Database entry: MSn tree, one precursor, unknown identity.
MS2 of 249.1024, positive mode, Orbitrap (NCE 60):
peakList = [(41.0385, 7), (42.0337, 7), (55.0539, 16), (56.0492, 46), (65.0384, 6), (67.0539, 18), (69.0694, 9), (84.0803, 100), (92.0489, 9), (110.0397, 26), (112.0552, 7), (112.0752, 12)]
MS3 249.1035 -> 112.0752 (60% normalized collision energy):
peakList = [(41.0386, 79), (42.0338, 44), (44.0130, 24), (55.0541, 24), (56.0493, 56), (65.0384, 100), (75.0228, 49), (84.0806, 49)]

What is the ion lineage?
C13H14FN2O2+ -(C7H4FNO)-> C6H10NO+
- Precursor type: [M+H-H2O]+
- Empirical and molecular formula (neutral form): C13H15FN2O3
- SMILES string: O=C(Nc1ccccc1F)N1CCCC(C(=O)O)C1
